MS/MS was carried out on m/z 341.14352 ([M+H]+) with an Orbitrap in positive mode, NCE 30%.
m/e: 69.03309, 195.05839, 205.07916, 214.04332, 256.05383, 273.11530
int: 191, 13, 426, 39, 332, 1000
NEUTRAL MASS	340.1358
CANDIDATE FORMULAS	C18H20N4OS (+1.4 ppm), C14H25FO6S (+1.9 ppm), C13H24O10 (-2.1 ppm), C9H20F4N4O5 (-2.2 ppm), C16H25N2O2PS (-3.5 ppm); 27 CHNOPSFCl formulas within 5 ppm
FORMULA	C18H20N4OS
FRAGMENTS	205.07916 C11H13N2S+, 69.03309 C4H5O+
SMILES	Cc1cc(C)c2nc(N(CCn3cccn3)C(=O)C3CC3)sc2c1
